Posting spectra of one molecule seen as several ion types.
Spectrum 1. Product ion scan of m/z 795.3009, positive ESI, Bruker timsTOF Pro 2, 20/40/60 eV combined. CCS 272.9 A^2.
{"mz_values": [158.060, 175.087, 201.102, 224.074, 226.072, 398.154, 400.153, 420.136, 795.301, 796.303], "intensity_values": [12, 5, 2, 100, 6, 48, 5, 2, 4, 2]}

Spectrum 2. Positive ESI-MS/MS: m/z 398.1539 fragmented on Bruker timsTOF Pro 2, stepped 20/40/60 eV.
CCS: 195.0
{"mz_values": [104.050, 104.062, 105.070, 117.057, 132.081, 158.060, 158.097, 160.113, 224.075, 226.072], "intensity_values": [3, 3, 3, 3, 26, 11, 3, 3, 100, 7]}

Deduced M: 397.1468 from 795.3009 as [2M+H]+; 397.1466 from 398.1539 as [M+H]+.
FORMULA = C21H23N3O3S
FRAGMENTS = from the [2M+H]+ precursor, 224.074 C11H14NO2S+; 175.087 C10H11N2O+; 158.060 C10H8NO+
SMILES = Cc1[nH]c2ccccc2c1C(=O)NC(C)c1ccc(N2CCCS2(=O)=O)cc1
NAME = N-{1-[4-(1,1-dioxo-1lambda6,2-thiazolidin-2-yl)phenyl]ethyl}-2-methyl-1H-indole-3-carboxamide
